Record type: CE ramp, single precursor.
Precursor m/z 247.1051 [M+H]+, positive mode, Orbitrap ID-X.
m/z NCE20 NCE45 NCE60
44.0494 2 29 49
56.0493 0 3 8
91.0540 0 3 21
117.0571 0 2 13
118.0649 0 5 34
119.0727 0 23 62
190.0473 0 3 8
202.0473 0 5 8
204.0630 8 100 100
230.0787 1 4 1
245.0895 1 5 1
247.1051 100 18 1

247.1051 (C11H14F3N2O+) is most intense at low collision energy but is overtaken by 204.0630 (C9H9F3NO+) at high collision energy.
1. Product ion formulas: 204.0630 C9H9F3NO+, 119.0727 C8H9N+, 118.0649 C8H8N+, 117.0571 C8H7N+, 44.0494 C2H6N+
2. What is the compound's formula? C11H13F3N2O
3. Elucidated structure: FC(F)(F)Oc1ccc(N2CCNCC2)cc1
